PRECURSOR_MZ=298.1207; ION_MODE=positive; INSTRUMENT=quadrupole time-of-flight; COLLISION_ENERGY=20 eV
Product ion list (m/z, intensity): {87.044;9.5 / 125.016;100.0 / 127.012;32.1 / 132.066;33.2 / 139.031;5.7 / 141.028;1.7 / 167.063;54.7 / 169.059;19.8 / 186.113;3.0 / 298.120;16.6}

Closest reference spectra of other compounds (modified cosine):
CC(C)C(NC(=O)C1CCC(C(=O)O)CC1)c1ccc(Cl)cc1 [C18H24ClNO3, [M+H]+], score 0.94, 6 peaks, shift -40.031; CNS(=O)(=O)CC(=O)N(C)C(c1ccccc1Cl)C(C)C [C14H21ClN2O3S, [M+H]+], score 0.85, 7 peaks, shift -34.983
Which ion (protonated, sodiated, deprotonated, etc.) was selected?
[M+H]+
Which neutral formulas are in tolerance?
C15H20ClNO3 (+0.8 ppm), C8H20ClN7OS (-1.5 ppm), C11H21F2N3S2 (-3.6 ppm), C8H14F3N7O2 (-9.0 ppm); 32 CHNOPSFCl formulas within 10 ppm
Suggest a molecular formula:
C15H20ClNO3
Characteristic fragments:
125.016 = chlorobenzyl
SMILES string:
CC(C)C(NC(=O)C1COCCO1)c1ccccc1Cl
